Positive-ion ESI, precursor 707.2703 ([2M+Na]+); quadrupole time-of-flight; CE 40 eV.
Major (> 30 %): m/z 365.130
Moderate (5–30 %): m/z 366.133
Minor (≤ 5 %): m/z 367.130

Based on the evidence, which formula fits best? C19H22N2O2S.
